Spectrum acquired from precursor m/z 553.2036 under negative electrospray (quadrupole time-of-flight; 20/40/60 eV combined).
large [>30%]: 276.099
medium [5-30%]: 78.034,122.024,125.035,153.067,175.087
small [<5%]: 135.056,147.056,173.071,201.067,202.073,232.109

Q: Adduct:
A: [2M-H]-
Q: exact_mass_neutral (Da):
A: 277.1063
Q: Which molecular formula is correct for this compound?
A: C13H15N3O4
Q: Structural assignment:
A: CNC(=O)C1CCCN1C(=O)c1ccc(C(=O)O)nc1
Q: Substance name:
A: 5-[2-(methylcarbamoyl)pyrrolidine-1-carbonyl]pyridine-2-carboxylic acid
